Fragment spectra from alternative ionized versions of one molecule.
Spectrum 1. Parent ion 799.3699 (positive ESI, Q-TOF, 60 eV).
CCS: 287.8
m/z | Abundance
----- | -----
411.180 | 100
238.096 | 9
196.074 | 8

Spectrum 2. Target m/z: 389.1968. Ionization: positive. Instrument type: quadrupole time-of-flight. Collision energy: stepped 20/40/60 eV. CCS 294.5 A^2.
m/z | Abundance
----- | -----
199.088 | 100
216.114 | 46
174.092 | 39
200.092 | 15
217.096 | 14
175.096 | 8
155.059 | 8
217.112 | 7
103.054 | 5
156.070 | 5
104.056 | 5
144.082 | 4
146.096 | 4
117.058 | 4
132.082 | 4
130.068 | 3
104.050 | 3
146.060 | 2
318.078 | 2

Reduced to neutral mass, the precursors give 388.1903 from 799.3699 as [2M+Na]+, 388.1895 from 389.1968 as [M+H]+.
Elemental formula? C23H24N4O2. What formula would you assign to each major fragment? from the [2M+Na]+ precursor, 411.180 C23H24N4NaO2+; 238.096 C12H13N3NaO+; 196.074 C11H11NNaO+. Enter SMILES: Cc1ccc(-n2nc(C(=O)NC(C)c3ccc4c(c3)CCC(=O)N4)cc2C)cc1.
